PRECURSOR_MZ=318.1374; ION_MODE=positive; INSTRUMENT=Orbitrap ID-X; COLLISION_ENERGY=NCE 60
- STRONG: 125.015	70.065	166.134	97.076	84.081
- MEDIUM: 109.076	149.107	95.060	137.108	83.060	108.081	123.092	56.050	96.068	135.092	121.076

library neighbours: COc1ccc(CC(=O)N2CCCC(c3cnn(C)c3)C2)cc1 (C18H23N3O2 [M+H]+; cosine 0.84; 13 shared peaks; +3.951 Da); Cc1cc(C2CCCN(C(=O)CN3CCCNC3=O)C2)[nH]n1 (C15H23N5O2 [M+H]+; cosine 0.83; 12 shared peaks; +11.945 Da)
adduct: [M+H]+
neutral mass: 317.1295
formula: C17H20ClN3O
smiles: Cn1cncc1C1CCCN(C(=O)Cc2ccccc2Cl)C1
